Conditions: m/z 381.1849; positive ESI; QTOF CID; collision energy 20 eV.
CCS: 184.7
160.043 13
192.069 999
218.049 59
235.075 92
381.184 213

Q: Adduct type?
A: [M+H]+
Q: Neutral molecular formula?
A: C19H28N2O4S
Q: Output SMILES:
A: CCC(CCc1ccccc1)NC(=O)N1CC2C(OC)CS(=O)(=O)C2C1
